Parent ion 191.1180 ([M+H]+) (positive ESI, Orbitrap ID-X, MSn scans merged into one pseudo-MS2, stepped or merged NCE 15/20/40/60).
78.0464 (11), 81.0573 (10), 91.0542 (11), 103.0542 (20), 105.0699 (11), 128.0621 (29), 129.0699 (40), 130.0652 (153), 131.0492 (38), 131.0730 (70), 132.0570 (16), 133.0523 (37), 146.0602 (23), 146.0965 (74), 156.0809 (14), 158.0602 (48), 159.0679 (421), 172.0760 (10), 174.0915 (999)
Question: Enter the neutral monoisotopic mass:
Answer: 190.1106
Question: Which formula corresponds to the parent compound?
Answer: C11H14N2O
Question: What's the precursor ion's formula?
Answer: C11H15N2O+
Question: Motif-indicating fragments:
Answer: 130.0652 = indolylmethyl (quinolinium)
Question: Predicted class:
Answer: Organoheterocyclic compounds > Indoles and derivatives > Tryptamines and derivatives
Question: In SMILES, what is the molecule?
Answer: Cc1[nH]c2ccc(O)cc2c1CCN
Question: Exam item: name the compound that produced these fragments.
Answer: 2-Methyl-5-hydroxytryptamine
